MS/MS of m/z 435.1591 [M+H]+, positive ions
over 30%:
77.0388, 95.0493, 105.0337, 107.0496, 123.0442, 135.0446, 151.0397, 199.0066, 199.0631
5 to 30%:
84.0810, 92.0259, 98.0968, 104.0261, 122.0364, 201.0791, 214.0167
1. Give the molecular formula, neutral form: C21H26N2O6S
2. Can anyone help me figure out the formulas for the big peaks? 199.0066 C8H7O4S+; 151.0397 C8H7O3+; 135.0446 C8H7O2+; 105.0337 C7H5O+; 77.0388 C6H5+
3. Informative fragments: 135.0446 = methylenedioxybenzyl or methoxybenzoyl; 105.0337 = benzoyl; 84.0810 = tetrahydropyridinium (piperidine type); 77.0388 = phenyl
4. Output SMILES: COc1cc(O)cc(NC(=O)c2ccc(OC)c(S(=O)(=O)N3CCCCC3C)c2)c1
5. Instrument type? Bruker timsTOF Pro 2
6. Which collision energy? 60 eV
7. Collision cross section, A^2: 212.9
